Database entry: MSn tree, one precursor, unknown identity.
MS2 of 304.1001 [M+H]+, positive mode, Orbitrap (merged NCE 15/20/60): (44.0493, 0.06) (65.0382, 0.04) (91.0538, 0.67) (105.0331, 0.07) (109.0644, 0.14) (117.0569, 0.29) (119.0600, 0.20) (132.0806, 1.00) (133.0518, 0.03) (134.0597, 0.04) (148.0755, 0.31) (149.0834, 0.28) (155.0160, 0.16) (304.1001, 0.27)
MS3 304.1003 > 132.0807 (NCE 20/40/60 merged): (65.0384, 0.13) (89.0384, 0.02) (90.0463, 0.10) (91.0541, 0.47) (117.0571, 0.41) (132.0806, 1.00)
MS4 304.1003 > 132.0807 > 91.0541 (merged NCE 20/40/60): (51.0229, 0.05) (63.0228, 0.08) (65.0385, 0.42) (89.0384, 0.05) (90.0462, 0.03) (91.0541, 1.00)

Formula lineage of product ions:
C16H18NO3S+ -(C7H8O3S)-> C9H10N+ -(C2H3N)-> C7H7+
Formula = C16H17NO3S
Smiles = Cc1ccc(S(=O)(=O)N(C)CC(=O)c2ccccc2)cc1
